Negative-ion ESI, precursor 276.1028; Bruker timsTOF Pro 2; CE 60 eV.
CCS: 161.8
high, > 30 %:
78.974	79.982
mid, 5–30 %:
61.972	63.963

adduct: [M-H]-
formula: C10H19N3O4S
smiles: NS(=O)(=O)C1CCCN(C(=O)N2CCOCC2)C1
